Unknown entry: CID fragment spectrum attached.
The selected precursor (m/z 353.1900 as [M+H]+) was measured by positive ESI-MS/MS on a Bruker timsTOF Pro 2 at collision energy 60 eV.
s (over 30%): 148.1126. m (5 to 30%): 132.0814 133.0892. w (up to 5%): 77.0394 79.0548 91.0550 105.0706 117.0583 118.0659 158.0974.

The [M+H]+ assignment implies a neutral mass of 353.1900 - 1.0073 = 352.1827 Da.
Formula: C18H28N2O3S, +1.9 ppm, RDBE 6 (one of 46 candidates at 10 ppm).
Major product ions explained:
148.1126 C10H14N+, loss of C8H15NO3S
133.0892 C9H11N+, loss of C9H18NO3S
132.0814 C9H10N+, loss of C9H19NO3S
105.0706 C8H9+, loss of C10H20N2O3S
Each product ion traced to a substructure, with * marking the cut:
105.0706 *c1cc(C)ccc1C
The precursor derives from 1-(2,5-dimethylphenyl)-4-[(oxan-4-yl)methanesulfonyl]piperazine (C18H28N2O3S), SMILES Cc1ccc(C)c(N2CCN(S(=O)(=O)CC3CCOCC3)CC2)c1.
